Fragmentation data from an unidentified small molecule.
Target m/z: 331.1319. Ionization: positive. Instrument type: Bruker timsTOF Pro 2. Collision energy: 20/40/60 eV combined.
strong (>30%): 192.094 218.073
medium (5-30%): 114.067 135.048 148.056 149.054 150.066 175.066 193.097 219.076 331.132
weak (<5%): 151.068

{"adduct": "[M+H]+", "precursor_ion": "C15H16FN6O2+", "formula": "C15H15FN6O2", "smiles": "c1(CNC(=O)Nc2cc(C)n(-c3cccc(F)c3)n2)noc(C)n1"}
